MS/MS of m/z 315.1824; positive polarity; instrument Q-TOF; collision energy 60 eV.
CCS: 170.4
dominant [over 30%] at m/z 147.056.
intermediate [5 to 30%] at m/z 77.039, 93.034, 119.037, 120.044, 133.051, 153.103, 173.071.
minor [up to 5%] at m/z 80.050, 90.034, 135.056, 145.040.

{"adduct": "[M+H]+", "formula": "C17H22N4O2", "smiles": "CCN1CCN(C2CCN(c3nc4ccccc4o3)CC2)C1=O", "name": "1-[1-(1,3-benzoxazol-2-yl)piperidin-4-yl]-3-ethylimidazolidin-2-one"}
